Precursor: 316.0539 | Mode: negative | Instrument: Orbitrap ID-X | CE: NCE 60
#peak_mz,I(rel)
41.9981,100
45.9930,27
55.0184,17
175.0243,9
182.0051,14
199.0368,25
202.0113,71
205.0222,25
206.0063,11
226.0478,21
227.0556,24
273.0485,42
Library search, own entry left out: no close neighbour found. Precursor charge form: [M-H]-. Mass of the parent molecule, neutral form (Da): 317.0623. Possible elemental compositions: C10H7N9O4 (-2.9 ppm), C12H10F3N3O4 (-3.7 ppm), C11H18Cl2FNO4 (+4.7 ppm); 35 CHNOPSFCl formulas within 5 ppm. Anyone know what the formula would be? C12H10F3N3O4. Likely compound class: Azolidines / Imidazolidines. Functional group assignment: imide, nitro, urea, benzene ring, trifluoromethyl. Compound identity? nilutamide. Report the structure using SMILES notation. CC1(C)NC(=O)N(c2ccc([N+](=O)[O-])c(C(F)(F)F)c2)C1=O.
